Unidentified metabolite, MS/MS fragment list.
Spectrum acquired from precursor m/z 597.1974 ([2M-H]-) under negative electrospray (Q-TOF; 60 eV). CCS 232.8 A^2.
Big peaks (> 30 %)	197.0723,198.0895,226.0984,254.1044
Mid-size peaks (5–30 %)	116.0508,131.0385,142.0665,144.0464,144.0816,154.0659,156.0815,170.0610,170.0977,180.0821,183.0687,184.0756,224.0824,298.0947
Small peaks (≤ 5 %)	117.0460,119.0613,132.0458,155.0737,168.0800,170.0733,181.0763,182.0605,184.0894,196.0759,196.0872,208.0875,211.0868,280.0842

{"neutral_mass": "299.1018", "precursor_ion": "C28H25N10O6-", "fragments": "298.0947 C14H12N5O3-, 254.1044 C13H12N5O-, 183.0687 C10H7N4-", "formula": "C14H13N5O3", "rdbe": "11", "groups": "carboxylic acid; lactam; benzene ring", "smiles": "C(=O)(O)CCC12CCC(=O)N1c1ccccc1-c1nnnn12"}
